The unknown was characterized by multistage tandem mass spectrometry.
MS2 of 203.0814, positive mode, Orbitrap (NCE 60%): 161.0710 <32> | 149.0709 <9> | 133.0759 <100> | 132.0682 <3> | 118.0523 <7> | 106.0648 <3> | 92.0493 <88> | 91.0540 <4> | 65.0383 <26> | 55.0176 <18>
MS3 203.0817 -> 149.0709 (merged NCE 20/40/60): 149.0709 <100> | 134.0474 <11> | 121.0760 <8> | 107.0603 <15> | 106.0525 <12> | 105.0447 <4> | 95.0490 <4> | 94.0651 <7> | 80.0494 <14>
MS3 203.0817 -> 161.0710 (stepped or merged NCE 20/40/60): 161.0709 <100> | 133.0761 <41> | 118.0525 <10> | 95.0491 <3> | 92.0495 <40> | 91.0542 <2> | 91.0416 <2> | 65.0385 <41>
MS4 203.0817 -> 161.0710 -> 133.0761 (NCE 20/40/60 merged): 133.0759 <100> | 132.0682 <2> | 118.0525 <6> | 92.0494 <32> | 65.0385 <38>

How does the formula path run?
C11H11N2O2+ -(C3H2O)-> C8H9N2O+
C11H11N2O2+ -(C2H2O)-> C9H9N2O+ -(CO)-> C8H9N2+
- Adduct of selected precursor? [M+H-H2O]+
- What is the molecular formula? C11H12N2O3
- Canonical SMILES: c12ccccc1n(CCC(=O)O)c(=O)n2C
